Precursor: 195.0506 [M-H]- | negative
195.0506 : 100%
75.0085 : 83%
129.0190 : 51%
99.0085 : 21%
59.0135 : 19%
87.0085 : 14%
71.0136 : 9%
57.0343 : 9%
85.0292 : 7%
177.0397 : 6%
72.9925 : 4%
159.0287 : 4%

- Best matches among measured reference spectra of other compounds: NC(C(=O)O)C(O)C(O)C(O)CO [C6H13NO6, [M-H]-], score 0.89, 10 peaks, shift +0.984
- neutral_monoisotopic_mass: 196.0583
- Which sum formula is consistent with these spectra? C6H12O7
- Are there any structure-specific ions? 59.0135 = acetate or sugar cross-ring ion
- Classification: Carbohydrates and carbohydrate conjugates
- Anyone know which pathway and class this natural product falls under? Carbohydrates > Saccharides
- Write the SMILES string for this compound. O=C(O)C(O)C(O)C(O)C(O)CO
- What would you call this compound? gluconic acid
- MS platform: Orbitrap ID-X
- CE: NCE 20/30/60 merged
